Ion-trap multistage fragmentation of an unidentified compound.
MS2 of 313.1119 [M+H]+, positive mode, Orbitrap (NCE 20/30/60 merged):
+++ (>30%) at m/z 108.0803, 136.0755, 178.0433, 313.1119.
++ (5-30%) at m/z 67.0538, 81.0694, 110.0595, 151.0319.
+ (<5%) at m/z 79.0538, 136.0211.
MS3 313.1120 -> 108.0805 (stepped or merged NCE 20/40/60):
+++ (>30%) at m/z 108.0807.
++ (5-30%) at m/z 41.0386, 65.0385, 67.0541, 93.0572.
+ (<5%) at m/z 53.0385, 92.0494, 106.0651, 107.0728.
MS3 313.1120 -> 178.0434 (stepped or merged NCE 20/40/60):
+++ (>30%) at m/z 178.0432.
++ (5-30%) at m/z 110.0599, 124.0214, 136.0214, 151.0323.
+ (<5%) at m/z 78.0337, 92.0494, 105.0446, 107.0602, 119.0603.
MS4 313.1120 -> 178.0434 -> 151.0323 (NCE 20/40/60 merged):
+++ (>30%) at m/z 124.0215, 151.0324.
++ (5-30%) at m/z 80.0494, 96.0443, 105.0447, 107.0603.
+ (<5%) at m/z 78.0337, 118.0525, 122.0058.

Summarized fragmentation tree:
C16H17N4OS+ -(C9H7N3OS)-> C7H10N+
C16H17N4OS+ -(C8H9NO)-> C8H8N3S+ -(CHN)-> C7H7N2S+
Q: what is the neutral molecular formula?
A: C16H16N4OS
Q: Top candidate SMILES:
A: Cc1ccc(C)n1CC(=O)Nc1nc(-c2ccccn2)cs1
